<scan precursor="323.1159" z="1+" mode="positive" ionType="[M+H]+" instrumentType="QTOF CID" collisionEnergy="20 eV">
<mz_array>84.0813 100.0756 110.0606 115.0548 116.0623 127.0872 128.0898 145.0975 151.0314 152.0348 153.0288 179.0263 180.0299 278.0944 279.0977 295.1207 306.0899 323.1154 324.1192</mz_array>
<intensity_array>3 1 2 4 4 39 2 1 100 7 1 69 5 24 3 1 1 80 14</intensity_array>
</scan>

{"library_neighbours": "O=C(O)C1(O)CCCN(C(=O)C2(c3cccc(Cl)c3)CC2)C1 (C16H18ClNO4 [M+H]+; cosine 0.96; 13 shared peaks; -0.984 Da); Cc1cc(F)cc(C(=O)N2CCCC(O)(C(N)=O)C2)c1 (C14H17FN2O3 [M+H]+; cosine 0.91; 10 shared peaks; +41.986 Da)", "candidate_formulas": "C16H19ClN2O3 (+0.6 ppm), C10H22F3N2O2PS (-1.7 ppm), C11H20Cl2N6O (+3.3 ppm), C12H12F2N8O (-4.9 ppm), C19H15FN2O2 (-9.7 ppm); 60 CHNOPSFCl formulas within 10 ppm", "formula": "C16H19ClN2O3", "fragments": "278.0944 C15H17ClNO2+; 179.0263 C10H8ClO+; 151.0314 C9H8Cl+; 127.0872 C6H11N2O+; 115.0548 C9H7+", "diagnostic_ions": "84.0813 = tetrahydropyridinium (piperidine type)", "smiles": "c1cc(Cl)cc(C2(C(=O)N3CCCC(O)(C(N)=O)C3)CC2)c1"}
